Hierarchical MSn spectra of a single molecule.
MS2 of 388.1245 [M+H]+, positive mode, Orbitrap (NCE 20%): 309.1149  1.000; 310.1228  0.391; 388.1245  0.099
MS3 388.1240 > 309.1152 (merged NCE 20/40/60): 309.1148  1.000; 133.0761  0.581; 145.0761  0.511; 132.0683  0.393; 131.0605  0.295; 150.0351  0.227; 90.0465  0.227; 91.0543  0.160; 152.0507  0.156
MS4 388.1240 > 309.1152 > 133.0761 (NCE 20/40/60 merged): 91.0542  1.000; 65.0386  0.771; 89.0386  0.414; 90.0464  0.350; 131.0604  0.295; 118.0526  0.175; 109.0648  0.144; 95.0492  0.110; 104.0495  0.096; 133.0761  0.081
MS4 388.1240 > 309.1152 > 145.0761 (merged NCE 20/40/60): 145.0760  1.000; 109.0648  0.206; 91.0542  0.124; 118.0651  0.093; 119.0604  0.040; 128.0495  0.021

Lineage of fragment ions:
C18H19FN5O2S+ -(CH5NOS)-> C17H14FN4O+
Question: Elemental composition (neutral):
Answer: C18H18FN5O2S
Question: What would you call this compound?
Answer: Atuveciclib
Question: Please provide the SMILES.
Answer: COc1cc(F)ccc1-c1ncnc(Nc2cccc(CS(C)(=N)=O)c2)n1
